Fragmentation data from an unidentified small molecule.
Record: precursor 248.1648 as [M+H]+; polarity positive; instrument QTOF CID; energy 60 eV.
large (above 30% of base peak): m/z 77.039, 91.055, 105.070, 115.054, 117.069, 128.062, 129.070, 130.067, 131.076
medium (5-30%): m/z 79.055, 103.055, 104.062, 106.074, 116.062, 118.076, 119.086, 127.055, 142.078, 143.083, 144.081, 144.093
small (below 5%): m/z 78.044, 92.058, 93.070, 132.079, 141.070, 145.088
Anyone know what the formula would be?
C15H21NO2
Name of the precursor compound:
3-[2-methyl-4-(2-methylphenyl)pyrrolidin-1-yl]propanoic acid
Top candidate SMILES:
Cc1ccccc1C1CC(C)N(CCC(=O)O)C1
